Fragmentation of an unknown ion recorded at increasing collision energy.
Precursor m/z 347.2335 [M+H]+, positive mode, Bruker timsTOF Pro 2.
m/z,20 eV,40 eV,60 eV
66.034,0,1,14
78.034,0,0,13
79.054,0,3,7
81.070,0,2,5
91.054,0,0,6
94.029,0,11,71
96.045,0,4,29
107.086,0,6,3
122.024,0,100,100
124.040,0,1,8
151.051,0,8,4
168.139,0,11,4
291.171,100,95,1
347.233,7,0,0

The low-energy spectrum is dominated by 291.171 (C16H23N2O3+), the high-energy spectrum by 122.024 (C6H4NO2+).
Composition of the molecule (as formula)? C20H30N2O3. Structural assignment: CCC(C)Oc1cc(C(=O)N2CCC(C3CCOCC3)CC2)ccn1. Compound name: 2-(butan-2-yloxy)-4-[4-(oxan-4-yl)piperidine-1-carbonyl]pyridine.
